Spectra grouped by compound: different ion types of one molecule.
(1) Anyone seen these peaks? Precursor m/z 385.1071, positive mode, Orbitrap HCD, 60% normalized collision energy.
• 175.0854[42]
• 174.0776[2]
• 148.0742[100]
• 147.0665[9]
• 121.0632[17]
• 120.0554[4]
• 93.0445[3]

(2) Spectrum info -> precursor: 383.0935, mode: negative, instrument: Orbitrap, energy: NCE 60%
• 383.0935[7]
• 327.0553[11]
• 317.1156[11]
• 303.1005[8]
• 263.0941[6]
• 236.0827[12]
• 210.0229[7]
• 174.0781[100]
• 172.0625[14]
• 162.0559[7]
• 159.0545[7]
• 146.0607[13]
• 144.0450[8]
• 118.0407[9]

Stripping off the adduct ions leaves 384.0998 from 385.1071 as [M+H]+, 384.1008 from 383.0935 as [M-H]-.
- Which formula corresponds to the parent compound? C17H16N6O3S
- What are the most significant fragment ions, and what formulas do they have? from the [M-H]- precursor, 210.0229 C9H8NO3S-; 174.0781 C8H8N5-; 172.0625 C8H6N5-; 146.0607 C9H8NO-
- What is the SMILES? Cn1cnnc1-c1cncc(NS(=O)(=O)c2ccc3c(c2)CCC(=O)N3)c1
